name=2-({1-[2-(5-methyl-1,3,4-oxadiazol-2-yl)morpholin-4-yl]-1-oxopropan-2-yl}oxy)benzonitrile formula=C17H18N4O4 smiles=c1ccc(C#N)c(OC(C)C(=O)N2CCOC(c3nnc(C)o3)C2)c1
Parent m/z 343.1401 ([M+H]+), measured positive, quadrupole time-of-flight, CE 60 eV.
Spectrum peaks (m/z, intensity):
Mass	RA	label
146.0604	1.00	C9H8NO+
120.0446	0.94	C7H6NO+
86.0603	0.80	C4H8NO+
91.0544	0.74	C7H7+
102.0341	0.55	C7H4N+
112.0759	0.51	C6H10NO+
114.0423	0.24	C4H6N2O2+
98.0603	0.23	C5H8NO+
92.0520	0.22
118.0655	0.20	C8H8N+
77.0388	0.19	C6H5+
114.0554	0.19	C5H8NO2+
CCS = 170.6
